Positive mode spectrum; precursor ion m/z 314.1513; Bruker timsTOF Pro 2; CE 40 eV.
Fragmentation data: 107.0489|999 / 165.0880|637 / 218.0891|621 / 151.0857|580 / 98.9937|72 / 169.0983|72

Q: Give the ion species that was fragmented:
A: [M+H]+
Q: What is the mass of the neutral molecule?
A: 313.1426
Q: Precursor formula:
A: C17H20N3O3+
Q: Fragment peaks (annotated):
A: 151.0857 C8H11N2O+; 107.0489 C7H7O+
Q: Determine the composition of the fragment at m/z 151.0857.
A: C8H11N2O+
Q: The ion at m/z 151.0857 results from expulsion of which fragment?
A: C9H9NO2
Q: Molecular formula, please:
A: C17H19N3O3
Q: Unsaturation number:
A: 10
Q: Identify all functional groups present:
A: carboxylic acid, methoxy, tertiary amine, benzene ring, pyrimidine
Q: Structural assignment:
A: COCc1ncc2c(n1)CCN(Cc1ccc(C(=O)O)cc1)C2
